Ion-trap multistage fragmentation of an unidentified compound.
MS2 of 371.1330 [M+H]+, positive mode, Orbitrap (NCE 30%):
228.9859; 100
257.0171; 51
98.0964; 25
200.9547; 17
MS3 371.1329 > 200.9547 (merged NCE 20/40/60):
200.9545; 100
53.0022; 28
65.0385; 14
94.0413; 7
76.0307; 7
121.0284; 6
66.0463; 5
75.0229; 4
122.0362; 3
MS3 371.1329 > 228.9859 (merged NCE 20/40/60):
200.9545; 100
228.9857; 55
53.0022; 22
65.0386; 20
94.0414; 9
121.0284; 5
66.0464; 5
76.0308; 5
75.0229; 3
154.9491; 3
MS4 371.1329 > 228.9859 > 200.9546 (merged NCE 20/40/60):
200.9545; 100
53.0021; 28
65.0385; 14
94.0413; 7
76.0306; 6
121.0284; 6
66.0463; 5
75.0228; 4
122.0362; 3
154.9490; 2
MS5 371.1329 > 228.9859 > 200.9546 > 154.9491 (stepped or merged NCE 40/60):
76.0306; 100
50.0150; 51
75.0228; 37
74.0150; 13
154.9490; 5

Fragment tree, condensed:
C17H28BrN2O2+ -(C8H18N2)-> C9H10BrO2+ -(C2H4)-> C7H6BrO2+ -(CH2O2)-> C6H4Br+
FORMULA: C17H27BrN2O2
SMILES: CCOc1cc(CNCC2CCNCC2)cc(Br)c1OCC
